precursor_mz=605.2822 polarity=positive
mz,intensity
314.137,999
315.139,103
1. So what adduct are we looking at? [2M+Na]+
2. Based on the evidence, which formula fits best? C16H21NO4
3. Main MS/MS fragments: 314.137 C16H21NNaO4+
4. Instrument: Bruker timsTOF Pro 2
5. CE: 20 eV
6. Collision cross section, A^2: 245.4
